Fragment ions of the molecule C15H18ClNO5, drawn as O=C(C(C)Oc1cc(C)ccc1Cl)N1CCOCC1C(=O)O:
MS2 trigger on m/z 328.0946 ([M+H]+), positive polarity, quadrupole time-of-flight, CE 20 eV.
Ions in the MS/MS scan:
169.0418(1000)
132.0659(331)
282.0893(251)
328.0951(224)
158.0814(135)
186.0762(94)
86.0606(93)
112.0761(36)
187.0836(28)
140.0707(23)
CCS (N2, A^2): 170.7
